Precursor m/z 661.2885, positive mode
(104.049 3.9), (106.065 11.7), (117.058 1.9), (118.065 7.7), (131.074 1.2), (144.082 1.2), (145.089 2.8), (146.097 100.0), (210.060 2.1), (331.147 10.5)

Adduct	[2M+H]+
Neutral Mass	330.1402
Formula	C18H22N2O2S
Fragments	331.147 C18H23N2O2S+, 146.097 C10H12N+, 118.065 C8H8N+, 106.065 C7H8N+, 104.049 C7H6N+
Groups	sulfone, aniline nitrogen, benzene ring, pyrrolidine
Smiles	CCS(=O)(=O)c1ccc(NC2CCN(c3ccccc3)C2)cc1
Name	N-[4-(ethanesulfonyl)phenyl]-1-phenylpyrrolidin-3-amine
Instrument	Bruker timsTOF Pro 2
Collision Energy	60 eV
Ccs	248.4
